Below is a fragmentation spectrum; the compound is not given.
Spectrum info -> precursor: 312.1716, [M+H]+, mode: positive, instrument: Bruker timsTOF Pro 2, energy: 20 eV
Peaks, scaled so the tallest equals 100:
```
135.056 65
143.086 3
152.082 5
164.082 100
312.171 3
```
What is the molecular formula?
C18H21N3O2
Structural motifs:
amide, benzene ring, pyrazole
Molecular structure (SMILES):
O=C(NCC1CCOC1c1ccccc1)c1n[nH]c2c1CCC2
